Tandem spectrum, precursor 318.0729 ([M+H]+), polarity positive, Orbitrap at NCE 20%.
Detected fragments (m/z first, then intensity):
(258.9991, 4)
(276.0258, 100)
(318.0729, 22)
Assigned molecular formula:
C15H15N3OS2
What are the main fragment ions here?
276.0258 C12H10N3OS2+, 258.9991 C12H7N2OS2+
Structure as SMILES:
c1cccc(-c2cc3c(=O)n(N)c(SC(C)C)nc3s2)c1
